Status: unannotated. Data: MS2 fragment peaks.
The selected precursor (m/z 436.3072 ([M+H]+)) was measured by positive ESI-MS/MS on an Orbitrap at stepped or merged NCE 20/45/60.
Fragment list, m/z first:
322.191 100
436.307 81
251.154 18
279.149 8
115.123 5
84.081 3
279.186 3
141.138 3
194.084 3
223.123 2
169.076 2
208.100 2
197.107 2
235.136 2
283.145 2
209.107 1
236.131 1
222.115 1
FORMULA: C26H37N5O
SMILES: CCN1CCN(CCNC(=O)c2cccc(-c3ccc(N4CCCCCC4)nc3)c2)CC1
NAME: 3-[6-(AZEPAN-1-YL)PYRIDIN-3-YL]-N-[2-(4-ETHYLPIPERAZIN-1-YL)ETHYL]BENZAMIDE
